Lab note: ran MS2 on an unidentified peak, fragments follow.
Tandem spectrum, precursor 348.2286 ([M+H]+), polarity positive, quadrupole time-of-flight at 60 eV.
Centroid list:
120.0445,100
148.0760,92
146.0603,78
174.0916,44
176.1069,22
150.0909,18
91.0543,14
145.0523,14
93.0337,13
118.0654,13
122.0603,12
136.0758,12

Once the [M+H]+ adduct is accounted for, M = 348.2286 - 1.0073 = 347.2213 Da.
19 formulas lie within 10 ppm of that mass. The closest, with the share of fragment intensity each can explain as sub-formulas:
C19H29N3O3 +1.2 ppm, 96%
C13H30N7O2P +4.2 ppm, 19%
C15H25N9O +9.0 ppm, 96%
Coverage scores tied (C19H29N3O3, C15H25N9O); formula set to C19H29N3O3 (+1.2 ppm, RDBE 7).
Assign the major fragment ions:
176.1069 C11H14NO+, loss of C8H16N2O2
174.0916 C11H12NO+, loss of C8H18N2O2
150.0909 C9H12NO+, loss of C10H18N2O2
148.0760 C9H10NO+, loss of C10H20N2O2
146.0603 C9H8NO+, loss of C10H22N2O2
145.0523 C9H7NO+, loss of C10H23N2O2
120.0445 C7H6NO+, loss of C12H24N2O2
93.0337 C6H5O+, loss of C13H25N3O2
91.0543 C7H7+, loss of C12H23N3O3
Matched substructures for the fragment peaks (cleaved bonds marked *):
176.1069 *CC1CN(CC)c2ccccc2O1
174.0916 *CC1CN(CC)c2ccccc2O1
150.0909 *CN(CC)c1ccccc1O*
93.0337 *Oc1ccccc1*
Best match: CCN1CC(CN(C)C(=O)NC(C)C2CCCO2)Oc2ccccc21 [C19H29N3O3]
